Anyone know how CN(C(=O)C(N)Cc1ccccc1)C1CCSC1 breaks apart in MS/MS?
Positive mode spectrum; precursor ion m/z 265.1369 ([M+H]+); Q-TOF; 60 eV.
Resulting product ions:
strong (>30%): 103.0546 [C8H7+] 77.0389 [C6H5+] 120.0811 [C8H10N+]
medium (5-30%): 91.0542 [C7H7+] 87.0265 [C4H7S+] 93.0697 [C7H9+]
CCS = 165.8
